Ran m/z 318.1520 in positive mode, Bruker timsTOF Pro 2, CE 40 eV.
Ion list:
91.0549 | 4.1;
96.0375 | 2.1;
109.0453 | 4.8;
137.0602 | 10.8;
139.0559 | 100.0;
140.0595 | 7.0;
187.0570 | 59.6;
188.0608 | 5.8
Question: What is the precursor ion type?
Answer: [M+H]+
Question: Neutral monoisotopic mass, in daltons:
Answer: 317.1439
Question: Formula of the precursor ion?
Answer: C15H22F2NO4+
Question: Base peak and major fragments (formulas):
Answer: 187.0570 C9H9F2O2+, 139.0559 C8H8FO+, 137.0602 C8H9O2+, 109.0453 C7H6F+
Question: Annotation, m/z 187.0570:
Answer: C9H9F2O2+
Question: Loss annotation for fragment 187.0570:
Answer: C6H13NO2
Question: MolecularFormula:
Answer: C15H21F2NO4
Question: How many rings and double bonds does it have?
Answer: 5
Question: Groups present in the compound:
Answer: alcohol; methoxy; secondary amine; benzene ring
Question: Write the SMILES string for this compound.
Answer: COc1ccc(CNCC2CCC(CO)O2)c(OC(F)F)c1
Question: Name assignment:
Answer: [(2S,5R)-5-[({[2-(difluoromethoxy)-4-methoxyphenyl]methyl}amino)methyl]oxolan-2-yl]methanol
